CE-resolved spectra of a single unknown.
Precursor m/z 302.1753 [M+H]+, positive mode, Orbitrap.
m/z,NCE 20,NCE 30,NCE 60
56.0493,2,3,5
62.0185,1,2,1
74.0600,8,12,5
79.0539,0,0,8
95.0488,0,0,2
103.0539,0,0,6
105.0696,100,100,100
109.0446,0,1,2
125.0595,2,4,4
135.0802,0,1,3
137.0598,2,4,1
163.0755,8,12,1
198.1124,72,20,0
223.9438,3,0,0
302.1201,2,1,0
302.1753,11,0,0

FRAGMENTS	198.1124 C10H16NO3+, 163.0755 C10H11O2+, 105.0696 C8H9+, 74.0600 C3H8NO+
FORMULA	C18H23NO3
SMILES	c1ccc(OC)cc1OCC(O)CNC(C)c1ccccc1
